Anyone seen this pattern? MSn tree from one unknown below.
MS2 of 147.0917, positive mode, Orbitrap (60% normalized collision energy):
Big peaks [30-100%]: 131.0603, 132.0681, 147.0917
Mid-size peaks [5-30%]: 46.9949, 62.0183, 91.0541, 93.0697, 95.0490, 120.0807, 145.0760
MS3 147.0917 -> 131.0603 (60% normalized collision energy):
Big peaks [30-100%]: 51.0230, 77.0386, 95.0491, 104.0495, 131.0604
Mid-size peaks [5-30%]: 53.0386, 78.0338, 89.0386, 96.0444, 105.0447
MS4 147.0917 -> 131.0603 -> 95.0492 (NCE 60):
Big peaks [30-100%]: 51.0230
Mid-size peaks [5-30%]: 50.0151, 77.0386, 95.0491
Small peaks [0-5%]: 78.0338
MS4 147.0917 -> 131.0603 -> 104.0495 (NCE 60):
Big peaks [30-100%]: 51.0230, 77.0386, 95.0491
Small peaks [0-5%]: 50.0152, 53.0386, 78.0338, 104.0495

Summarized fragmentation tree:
C9H11N2+ -(CH4)-> C8H7N2+ -(CHN)-> C7H6N+
- Adduct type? [M+H]+
- Empirical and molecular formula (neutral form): C9H10N2
- Assign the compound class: Organoheterocyclic compounds > Benzimidazoles
- Can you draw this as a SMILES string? Cc1cc2nc[nH]c2cc1C
- Identify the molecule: 5,6-Dimethylbenzimidazole
